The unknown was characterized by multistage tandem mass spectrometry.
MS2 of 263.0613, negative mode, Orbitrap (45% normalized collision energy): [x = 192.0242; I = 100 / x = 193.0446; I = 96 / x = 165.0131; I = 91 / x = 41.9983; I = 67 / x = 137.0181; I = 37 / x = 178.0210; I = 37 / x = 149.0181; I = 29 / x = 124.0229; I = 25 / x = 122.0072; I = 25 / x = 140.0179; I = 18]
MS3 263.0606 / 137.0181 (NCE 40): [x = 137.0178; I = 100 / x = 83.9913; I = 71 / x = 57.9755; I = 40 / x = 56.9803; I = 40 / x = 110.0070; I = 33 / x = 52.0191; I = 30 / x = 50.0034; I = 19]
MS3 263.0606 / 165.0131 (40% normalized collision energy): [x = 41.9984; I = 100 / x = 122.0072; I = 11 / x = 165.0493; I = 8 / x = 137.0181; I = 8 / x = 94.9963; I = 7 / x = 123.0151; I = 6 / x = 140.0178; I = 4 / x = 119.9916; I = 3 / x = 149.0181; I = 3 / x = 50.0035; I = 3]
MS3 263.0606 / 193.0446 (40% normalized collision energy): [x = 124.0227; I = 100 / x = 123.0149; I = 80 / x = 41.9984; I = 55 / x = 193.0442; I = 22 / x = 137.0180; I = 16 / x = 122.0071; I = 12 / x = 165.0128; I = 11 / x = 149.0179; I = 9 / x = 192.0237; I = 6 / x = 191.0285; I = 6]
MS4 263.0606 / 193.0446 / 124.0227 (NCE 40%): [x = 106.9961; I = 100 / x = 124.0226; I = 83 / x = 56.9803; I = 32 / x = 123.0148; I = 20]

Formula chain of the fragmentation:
C11H11N4O2S-, minus C2H2N2O gives C9H9N2OS-
{"adduct": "[M-H]-", "formula": "C11H12N4O2S", "smiles": "NC(=O)CCNC(=O)c1ccc2nc(N)sc2c1"}
